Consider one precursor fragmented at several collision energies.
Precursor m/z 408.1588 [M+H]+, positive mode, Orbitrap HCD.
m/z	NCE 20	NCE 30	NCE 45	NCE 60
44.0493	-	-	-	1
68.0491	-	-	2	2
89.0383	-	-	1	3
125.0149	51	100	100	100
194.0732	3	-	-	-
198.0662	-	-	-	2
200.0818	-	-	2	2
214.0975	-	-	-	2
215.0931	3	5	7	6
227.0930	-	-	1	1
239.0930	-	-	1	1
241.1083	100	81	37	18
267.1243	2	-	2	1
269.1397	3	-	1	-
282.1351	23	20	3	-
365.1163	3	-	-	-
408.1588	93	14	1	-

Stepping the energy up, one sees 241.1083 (C13H13N4O+) lose its lead to 125.0149 (C7H6Cl+).
1. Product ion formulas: 282.1351 C15H16N5O+, 241.1083 C13H13N4O+, 125.0149 C7H6Cl+
2. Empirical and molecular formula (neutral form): C22H22ClN5O
3. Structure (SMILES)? Cc1cc(C)c2c(n1)oc1c(N3CCN(Cc4ccc(Cl)cc4)CC3)ncnc12
